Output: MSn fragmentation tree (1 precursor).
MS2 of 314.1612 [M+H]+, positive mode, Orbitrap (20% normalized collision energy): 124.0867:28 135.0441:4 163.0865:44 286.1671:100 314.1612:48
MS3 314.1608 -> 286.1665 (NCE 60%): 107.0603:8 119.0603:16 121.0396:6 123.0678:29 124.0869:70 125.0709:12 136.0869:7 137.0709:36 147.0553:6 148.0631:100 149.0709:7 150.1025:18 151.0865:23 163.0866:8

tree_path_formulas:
C16H20N5O2+ -(CO)-> C15H20N5O+
Formula: C16H19N5O2
Smiles: COc1cc(N2CCN(c3nc(C)cc(C)n3)CC2=O)ccn1
